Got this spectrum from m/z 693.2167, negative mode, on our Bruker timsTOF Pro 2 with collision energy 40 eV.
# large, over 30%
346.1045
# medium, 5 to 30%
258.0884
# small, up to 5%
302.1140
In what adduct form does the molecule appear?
[2M-H]-
Empirical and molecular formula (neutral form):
C16H17N3O6
Elemental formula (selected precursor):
C32H33N6O12-
Fragment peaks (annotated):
346.1045 C16H16N3O6-, 258.0884 C13H12N3O3-
Moieties:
carboxylic acid; amide; benzene ring; morpholine; pyrimidine
Assigned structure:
c1cc2c(=O)n(CC)c(=O)[nH]c2cc1C(=O)N1CCOC(C(=O)O)C1
Q: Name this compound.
4-(3-ethyl-2,4-dioxo-1,2,3,4-tetrahydroquinazoline-7-carbonyl)morpholine-2-carboxylic acid
